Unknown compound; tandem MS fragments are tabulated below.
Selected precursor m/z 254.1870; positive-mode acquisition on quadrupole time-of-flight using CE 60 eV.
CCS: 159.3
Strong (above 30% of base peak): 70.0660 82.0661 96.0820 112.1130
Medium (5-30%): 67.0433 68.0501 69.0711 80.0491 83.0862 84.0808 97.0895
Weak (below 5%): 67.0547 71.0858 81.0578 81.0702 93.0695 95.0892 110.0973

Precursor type [M+H]+; M(neutral) = 254.1870 - 1.0073 = 253.1797 Da.
The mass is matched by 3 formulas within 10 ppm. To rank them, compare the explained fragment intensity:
C13H23N3O2 +2.8 ppm, 99%
C10H24FN3O3 -1.8 ppm, 1%
C8H24ClN7 +6.1 ppm, 1%
The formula C13H23N3O2 best accounts for the observed fragments, at +2.8 ppm and RDBE 4.
Candidate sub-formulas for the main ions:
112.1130 C7H14N+, loss of C6H10N2O2
96.0820 C6H10N+, loss of C7H14N2O2
82.0661 C5H8N+, loss of C8H16N2O2
70.0660 C4H8N+, loss of C9H16N2O2; pyrrolinium (proline/pyrrolidine immonium)
68.0501 C4H6N+, loss of C9H18N2O2
Annotation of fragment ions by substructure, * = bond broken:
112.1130 *C1C(C)CCNC1C
Best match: CC1CCNC(C)C1NCCN1C(=O)CCC1=O [C13H23N3O2]
